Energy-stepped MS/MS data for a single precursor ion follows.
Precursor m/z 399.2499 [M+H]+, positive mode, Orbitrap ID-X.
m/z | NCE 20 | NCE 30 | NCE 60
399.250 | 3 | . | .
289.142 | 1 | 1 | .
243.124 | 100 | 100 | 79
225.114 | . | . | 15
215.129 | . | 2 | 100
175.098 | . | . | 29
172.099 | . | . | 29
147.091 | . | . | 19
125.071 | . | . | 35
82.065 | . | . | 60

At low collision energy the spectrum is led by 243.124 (C13H15N4O+); at high energy, 215.129 (C12H15N4+) takes over.
Q: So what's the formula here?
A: C21H30N6O2
Q: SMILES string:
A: O=C(c1cn(-c2nc(C)cc(C)n2)nc1C(C)C)N(C)CC1CCN(C(C)=O)C1
